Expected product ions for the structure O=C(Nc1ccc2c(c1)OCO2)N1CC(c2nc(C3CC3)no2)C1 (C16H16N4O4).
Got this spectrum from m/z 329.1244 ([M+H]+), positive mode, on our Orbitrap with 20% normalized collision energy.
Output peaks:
55.018  6.8 "C3H3O+"; 83.060  2.0 "C4H7N2+"; 95.060  75.8 "C5H7N2+"; 121.065  2.9; 137.071  100.0 "C7H9N2O+"; 150.055  5.8 "C8H8NO2+"; 164.034  59.8 "C8H6NO3+"; 166.098  72.9 "C8H12N3O+"; 192.077  11.2 "C9H10N3O2+"; 210.088  23.6; 329.125  54.4 "C16H17N4O4+"
